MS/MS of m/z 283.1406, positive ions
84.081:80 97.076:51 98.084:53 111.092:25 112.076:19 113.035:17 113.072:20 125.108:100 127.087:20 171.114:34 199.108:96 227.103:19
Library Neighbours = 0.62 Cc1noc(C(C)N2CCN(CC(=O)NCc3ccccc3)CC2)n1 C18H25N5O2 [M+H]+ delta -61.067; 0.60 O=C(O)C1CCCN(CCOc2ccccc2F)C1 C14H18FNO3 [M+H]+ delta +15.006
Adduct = [M+H]+
Candidate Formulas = C12H18N4O4 (+1.8 ppm), C15H17F3N2 (-3.8 ppm), C10H23N2O5P (-4.0 ppm), C14H25Cl2F (+5.6 ppm), C11H21F2N2O2P (+8.7 ppm); 19 CHNOPSFCl formulas within 10 ppm
Formula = C12H18N4O4
Name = 3-methyl-4-{2-[(3-methyl-1,2,4-oxadiazol-5-yl)methoxy]acetyl}-1,4-diazepan-2-one
Smiles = Cc1noc(COCC(=O)N2CCCNC(=O)C2C)n1
Instrument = Bruker timsTOF Pro 2
Collision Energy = 40 eV
Ccs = 161.7
